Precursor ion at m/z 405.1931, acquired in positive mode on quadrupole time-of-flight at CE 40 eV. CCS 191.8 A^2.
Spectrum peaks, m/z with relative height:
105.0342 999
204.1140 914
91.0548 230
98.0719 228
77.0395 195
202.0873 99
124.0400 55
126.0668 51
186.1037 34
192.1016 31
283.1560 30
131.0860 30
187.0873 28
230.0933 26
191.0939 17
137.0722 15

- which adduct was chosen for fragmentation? [M+H]+
- Which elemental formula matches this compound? C23H24N4O3
- What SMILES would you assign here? O=C(NCC(C)c1noc(C2CCN(Cc3ccccc3)C2=O)n1)c1ccccc1
- Compound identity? N-{2-[5-(1-benzyl-2-oxopyrrolidin-3-yl)-1,2,4-oxadiazol-3-yl]propyl}benzamide
